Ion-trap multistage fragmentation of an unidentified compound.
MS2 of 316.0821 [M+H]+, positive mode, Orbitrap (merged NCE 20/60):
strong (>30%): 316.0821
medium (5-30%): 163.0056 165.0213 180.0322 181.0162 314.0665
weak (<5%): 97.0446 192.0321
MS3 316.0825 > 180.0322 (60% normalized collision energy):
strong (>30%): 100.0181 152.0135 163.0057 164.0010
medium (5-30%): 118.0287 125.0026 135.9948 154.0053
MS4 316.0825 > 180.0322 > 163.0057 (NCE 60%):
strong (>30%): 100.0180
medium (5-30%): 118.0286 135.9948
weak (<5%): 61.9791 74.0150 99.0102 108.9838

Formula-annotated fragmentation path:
C14H14ClF3N3+ -(C6H7F3)-> C8H7ClN3+ -(H3N)-> C8H4ClN2+
Neutral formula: C14H13ClF3N3
Structure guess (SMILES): FC(F)(F)C1CCN(c2cnc3cc(Cl)ccc3n2)CC1
What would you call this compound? 6-chloro-2-[4-(trifluoromethyl)piperidin-1-yl]quinoxaline
